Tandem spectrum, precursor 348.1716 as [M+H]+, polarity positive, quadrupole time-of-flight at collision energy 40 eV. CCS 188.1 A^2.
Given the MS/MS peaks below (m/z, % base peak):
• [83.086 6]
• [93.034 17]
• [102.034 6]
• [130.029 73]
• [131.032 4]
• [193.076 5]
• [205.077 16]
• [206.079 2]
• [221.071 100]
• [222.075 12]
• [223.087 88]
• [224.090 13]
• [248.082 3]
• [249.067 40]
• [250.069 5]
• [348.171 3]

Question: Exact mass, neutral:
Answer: 347.1634
Question: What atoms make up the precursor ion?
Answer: C21H22N3O2+
Question: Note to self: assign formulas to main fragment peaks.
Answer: 223.087 C14H11N2O+; 221.071 C14H9N2O+; 130.029 C8H4NO+
Question: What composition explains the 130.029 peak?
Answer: C8H4NO+
Question: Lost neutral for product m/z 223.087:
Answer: C7H11NO
Question: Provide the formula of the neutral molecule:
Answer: C21H21N3O2
Question: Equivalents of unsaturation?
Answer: 13
Question: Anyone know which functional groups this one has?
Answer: amide, benzene ring
Question: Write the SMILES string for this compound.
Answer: O=C(NCC1CCCC1)c1nn(-c2ccccc2)c(=O)c2ccccc12
Question: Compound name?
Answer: N-(cyclopentylmethyl)-4-oxo-3-phenyl-3,4-dihydrophthalazine-1-carboxamide
